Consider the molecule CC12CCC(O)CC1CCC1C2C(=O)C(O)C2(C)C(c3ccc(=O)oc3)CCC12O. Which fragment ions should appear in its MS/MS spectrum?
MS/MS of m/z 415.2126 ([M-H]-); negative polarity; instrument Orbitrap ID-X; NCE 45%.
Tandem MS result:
[277.1454,100%]
[353.2136,38%]
[397.2044,26%]
